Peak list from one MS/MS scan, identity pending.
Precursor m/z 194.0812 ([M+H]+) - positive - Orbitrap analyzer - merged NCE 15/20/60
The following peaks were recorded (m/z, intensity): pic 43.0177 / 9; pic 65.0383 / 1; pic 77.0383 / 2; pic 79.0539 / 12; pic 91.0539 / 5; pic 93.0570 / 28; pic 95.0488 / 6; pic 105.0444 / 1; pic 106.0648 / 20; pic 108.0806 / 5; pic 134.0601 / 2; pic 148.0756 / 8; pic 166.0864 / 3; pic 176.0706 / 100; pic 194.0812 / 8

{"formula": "C10H11NO3", "smiles": "CC(=O)Nc1ccc(C)c(C(=O)O)c1", "name": "5-acetamido-2-methylbenzoic acid"}
